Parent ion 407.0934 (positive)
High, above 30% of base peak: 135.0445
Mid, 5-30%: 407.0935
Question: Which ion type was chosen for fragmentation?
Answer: [M+H]+
Question: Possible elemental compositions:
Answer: C20H20Cl2N2O3 (+2.5 ppm), C14H25F2O5PS2 (+3.0 ppm), C19H14N6O3S (+3.2 ppm), C10H18Cl2F2N8O3 (+3.5 ppm); 228 CHNOPSFCl formulas within 10 ppm
Question: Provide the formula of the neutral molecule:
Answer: C20H20Cl2N2O3
Question: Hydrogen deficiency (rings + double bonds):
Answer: 11
Question: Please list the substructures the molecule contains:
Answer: amide, methoxy, benzene ring, aryl chloride
Question: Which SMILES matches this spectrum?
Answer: COc1ccccc1C(=O)N1CCCN(C(=O)c2ccc(Cl)cc2Cl)CC1
Question: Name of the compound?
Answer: 1-(2,4-dichlorobenzoyl)-4-(2-methoxybenzoyl)-1,4-diazepane
Question: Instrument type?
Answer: Bruker timsTOF Pro 2
Question: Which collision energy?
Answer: 20 eV
Question: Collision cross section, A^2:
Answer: 189.5
